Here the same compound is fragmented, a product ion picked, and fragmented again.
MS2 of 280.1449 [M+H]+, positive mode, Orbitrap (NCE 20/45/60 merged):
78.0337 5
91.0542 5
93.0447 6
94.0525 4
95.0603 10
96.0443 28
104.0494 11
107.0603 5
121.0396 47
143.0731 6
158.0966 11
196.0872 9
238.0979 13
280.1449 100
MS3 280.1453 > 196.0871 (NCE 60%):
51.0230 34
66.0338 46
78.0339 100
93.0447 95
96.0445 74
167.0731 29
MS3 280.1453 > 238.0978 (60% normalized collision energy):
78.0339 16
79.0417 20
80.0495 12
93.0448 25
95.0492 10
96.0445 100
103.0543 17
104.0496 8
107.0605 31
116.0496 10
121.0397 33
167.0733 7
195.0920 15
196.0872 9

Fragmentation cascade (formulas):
C17H18N3O+ -(C3H6)-> C14H12N3O+
{"formula": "C17H17N3O", "smiles": "CCCc1c(-c2ccccc2)[nH]n(-c2ccccn2)c1=O"}
